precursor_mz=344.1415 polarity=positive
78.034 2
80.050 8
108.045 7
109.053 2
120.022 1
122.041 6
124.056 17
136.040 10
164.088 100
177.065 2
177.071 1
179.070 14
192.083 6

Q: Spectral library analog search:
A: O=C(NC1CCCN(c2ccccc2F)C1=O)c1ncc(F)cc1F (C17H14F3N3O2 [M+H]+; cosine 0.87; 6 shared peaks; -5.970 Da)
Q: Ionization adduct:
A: [M+H]+
Q: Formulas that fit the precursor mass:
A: C15H19F2N3O4 (-0.4 ppm), C18H18FN3O3 (+2.9 ppm), C15H23Cl2N5 (+3.4 ppm), C12H23ClFN3O5 (+9.3 ppm); 59 CHNOPSFCl formulas within 10 ppm
Q: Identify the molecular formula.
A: C18H18FN3O3
Q: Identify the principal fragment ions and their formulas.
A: 164.088 C10H11FN+, 136.040 C7H6NO2+, 124.056 C7H7FN+, 108.045 C6H6NO+, 80.050 C5H6N+
Q: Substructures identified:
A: amide; lactam; benzene ring; pyridine; aryl fluoride
Q: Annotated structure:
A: c1cc(C(=O)NC2CCCN(c3ccccc3F)C2=O)cc(=O)n1C
Q: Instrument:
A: Bruker timsTOF Pro 2
Q: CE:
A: 40 eV
Q: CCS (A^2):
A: 188.8
